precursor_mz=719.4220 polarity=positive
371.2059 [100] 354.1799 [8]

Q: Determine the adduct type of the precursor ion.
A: [2M+Na]+
Q: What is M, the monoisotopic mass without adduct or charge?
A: 348.2161
Q: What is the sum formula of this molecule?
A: C18H28N4O3
Q: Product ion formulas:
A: 371.2059 C18H28N4NaO3+, 354.1799 C18H25N3NaO3+
Q: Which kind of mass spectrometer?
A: Bruker timsTOF Pro 2
Q: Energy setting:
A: 60 eV
Q: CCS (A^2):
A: 259.9
